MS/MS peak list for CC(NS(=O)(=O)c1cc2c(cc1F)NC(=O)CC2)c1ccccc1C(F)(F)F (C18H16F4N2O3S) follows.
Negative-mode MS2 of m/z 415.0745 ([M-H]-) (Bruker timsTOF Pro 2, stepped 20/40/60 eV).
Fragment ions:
# S, over 30%
415.0755, 249.0346
# M, 5 to 30%
164.0524, 145.0277, 163.0447, 269.0421, 144.0462
